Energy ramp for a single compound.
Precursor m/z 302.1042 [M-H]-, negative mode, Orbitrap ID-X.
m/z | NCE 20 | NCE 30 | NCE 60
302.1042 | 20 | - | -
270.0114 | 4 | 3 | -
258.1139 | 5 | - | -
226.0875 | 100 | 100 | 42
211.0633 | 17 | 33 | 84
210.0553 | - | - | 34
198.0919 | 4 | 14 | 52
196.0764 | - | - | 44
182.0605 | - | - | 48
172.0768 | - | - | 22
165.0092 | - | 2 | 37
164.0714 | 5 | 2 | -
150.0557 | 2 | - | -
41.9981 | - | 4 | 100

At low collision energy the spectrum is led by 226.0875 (C14H12NO2-); at high energy, 41.9981 (CNO-) takes over.
1. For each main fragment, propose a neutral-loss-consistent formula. 226.0875 C14H12NO2-, 211.0633 C13H9NO2-, 210.0553 C13H8NO2-, 198.0919 C13H12NO-, 196.0764 C13H10NO-, 41.9981 CNO-
2. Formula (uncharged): C16H17NO5
3. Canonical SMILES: COc1ccc(C)cc1C(=O)NCc1cc(C(=O)O)c(C)o1
4. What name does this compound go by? 5-{[(2-methoxy-5-methylphenyl)formamido]methyl}-2-methylfuran-3-carboxylic acid
